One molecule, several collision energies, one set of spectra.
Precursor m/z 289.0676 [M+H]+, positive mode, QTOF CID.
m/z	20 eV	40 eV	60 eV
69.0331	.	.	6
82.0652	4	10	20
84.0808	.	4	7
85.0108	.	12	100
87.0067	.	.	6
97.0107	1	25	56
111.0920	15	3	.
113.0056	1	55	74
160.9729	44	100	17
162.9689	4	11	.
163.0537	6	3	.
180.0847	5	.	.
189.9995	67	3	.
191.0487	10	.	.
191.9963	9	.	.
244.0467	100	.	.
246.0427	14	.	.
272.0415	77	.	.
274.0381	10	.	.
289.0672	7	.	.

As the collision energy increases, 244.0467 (C10H14NO2S2+) gives way to 85.0108 (C4H5S+) as the dominant ion.
Question: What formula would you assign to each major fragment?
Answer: 272.0415 C11H14NO3S2+, 244.0467 C10H14NO2S2+, 189.9995 C6H8NO2S2+, 160.9729 C5H5O2S2+, 111.0920 C6H11N2+, 97.0107 C5H5S+, 85.0108 C4H5S+, 82.0652 C5H8N+
Question: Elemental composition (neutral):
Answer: C11H16N2O3S2
Question: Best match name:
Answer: 1-[(5-methylthiophen-2-yl)sulfonyl]piperidine-4-carboxamide
Question: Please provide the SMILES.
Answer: Cc1ccc(S(=O)(=O)N2CCC(C(N)=O)CC2)s1
